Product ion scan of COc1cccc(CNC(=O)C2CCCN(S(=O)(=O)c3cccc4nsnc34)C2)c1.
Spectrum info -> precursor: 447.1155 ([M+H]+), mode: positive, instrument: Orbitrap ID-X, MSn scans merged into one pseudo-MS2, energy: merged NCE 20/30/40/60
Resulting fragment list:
52.0307 56 C4H4+
65.0385 172 C5H5+
78.0463 244 C6H6+
91.0541 262 C7H7+
121.0645 999 C8H9O+
135.0010 155 C6H3N2S+
138.0908 53 C8H12NO+
153.0115 61
216.9736 68
310.0314 118 C12H12N3O3S2+
325.0421 87 C12H13N4O3S2+
447.1150 158 C20H23N4O4S2+
